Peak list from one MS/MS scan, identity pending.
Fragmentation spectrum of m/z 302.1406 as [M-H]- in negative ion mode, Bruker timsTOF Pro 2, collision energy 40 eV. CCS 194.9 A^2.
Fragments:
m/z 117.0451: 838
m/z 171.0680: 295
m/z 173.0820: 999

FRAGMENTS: 173.0820 C9H9N4-, 171.0680 C9H7N4-
FORMULA: C18H17N5
RDBE: 13
GROUPS: aniline nitrogen, benzene ring, indole
SMILES: c1c(NCc2cccc3cc[nH]c23)cccc1-c1nncn1C
